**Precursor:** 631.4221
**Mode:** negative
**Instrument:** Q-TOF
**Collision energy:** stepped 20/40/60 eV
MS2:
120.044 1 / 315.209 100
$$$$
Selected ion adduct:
[2M-H]-
Composition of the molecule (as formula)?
C19H28N2O2
Fragmentation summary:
315.209 C19H27N2O2-
Output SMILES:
CC(C)CN(CCCC1(C#N)CCOCC1)c1cccc(O)c1
